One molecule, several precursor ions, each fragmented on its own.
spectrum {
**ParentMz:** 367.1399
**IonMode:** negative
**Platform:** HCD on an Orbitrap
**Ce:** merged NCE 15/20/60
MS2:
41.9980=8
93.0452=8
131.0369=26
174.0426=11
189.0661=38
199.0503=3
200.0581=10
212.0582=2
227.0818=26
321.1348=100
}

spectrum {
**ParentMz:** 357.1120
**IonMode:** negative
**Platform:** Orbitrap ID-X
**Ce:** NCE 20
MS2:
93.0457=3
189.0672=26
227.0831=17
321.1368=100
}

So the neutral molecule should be 322.1417 from 367.1399 as [M+HCOO]-; 322.1426 from 357.1120 as [M+Cl]-.
Q: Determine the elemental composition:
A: C18H18N4O2
Q: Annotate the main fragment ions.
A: from the [M+Cl]- precursor, 321.1368 C18H17N4O2-; 227.0831 C13H11N2O2-; 189.0672 C10H9N2O2-; 93.0457 C5H5N2-
Q: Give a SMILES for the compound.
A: c1cccnc1N1CC(NC(=O)c2cc3ccc(OC)cc3[nH]2)C1
Q: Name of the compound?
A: 6-methoxy-N-[1-(pyridin-2-yl)azetidin-3-yl]-1H-indole-2-carboxamide
